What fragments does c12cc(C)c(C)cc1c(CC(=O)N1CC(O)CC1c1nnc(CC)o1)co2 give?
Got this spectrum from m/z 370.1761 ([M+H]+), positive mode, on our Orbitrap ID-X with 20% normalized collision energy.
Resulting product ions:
strong (>30%): 187.0754
medium (5-30%): 68.0491 86.0597 184.1081
weak (<5%): 370.1771
